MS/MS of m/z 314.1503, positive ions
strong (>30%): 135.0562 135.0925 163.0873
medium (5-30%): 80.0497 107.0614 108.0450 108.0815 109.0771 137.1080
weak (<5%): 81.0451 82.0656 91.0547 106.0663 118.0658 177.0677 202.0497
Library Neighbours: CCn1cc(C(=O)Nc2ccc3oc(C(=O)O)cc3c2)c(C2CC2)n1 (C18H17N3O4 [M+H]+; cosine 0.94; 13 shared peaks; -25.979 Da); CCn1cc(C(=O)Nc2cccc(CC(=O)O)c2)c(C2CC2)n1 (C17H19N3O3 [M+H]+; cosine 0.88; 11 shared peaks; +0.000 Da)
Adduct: [M+H]+
Candidate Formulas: C17H19N3O3 (+1.2 ppm), C12H22F3N3OS (-1.7 ppm), C15H21F2N3S (+1.9 ppm), C12H25FNO5P (-7.7 ppm); 35 CHNOPSFCl formulas within 10 ppm
Formula: C17H19N3O3
Diagnostic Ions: 91.0547 = benzyl/tropylium
Smiles: CCn1cc(C(=O)Nc2ccc(CC(=O)O)cc2)c(C2CC2)n1
Instrument: Bruker timsTOF Pro 2
Collision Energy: 40 eV
Ccs: 173.3
